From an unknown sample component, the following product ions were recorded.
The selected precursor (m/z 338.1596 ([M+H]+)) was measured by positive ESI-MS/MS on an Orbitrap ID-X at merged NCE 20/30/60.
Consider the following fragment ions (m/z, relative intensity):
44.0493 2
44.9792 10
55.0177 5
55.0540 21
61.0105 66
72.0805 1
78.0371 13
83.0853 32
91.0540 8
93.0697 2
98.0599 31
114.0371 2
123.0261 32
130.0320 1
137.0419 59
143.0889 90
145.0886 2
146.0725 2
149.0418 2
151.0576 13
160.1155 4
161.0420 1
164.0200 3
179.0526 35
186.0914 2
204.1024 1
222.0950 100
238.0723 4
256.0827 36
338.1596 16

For [M+H]+ the neutral molecule weighs 338.1596 - 1.0073 = 337.1523.
For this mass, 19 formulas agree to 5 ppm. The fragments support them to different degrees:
C15H25F2NO3S 0.0 ppm, 68%
C10H23N7O4S -2.7 ppm, 92%
C18H27NOS2 -3.2 ppm, 100%
C18H24FNO2S +3.4 ppm, 93%
C8H22F3N7O2S +4.6 ppm, 68%
The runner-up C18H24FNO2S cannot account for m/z 256.0827, which C18H27NOS2 explains as C12H18NOS2+.
Consensus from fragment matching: C18H27NOS2 (-3.2 ppm error, RDBE 6).
Fragment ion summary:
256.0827 C12H18NOS2+, loss of C6H10
222.0950 C12H16NOS+, loss of C6H12S
179.0526 C10H11OS+, loss of C8H17NS
143.0889 C8H15S+, loss of C10H13NOS
137.0419 C8H9S+, loss of C10H19NOS
123.0261 C7H7S+, loss of C11H21NOS
61.0105 C2H5S+, loss of C16H23NOS
Assign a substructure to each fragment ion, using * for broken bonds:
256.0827 *SCCNC(=O)CCSc1ccc(C)cc1
222.0950 *CCNC(=O)CCSc1ccc(C)cc1
179.0526 *C(=O)CCSc1ccc(C)cc1
143.0889 *CCSC1CCCCC1
Structure: Cc1ccc(SCCC(=O)NCCSC2CCCCC2)cc1 (C18H27NOS2).
